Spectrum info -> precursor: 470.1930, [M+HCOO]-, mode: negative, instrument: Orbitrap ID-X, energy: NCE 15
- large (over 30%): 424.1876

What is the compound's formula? C23H27N3O5. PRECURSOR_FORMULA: C24H28N3O7-. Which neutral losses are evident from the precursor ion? CH2O2 (formic acid from the adduct) to 424.1876. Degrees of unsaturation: 12. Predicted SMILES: c12cc(NC(=O)Cn3c4c(c(=O)n(C5CCCCC5)c3=O)CCC4)ccc1OCCO2.
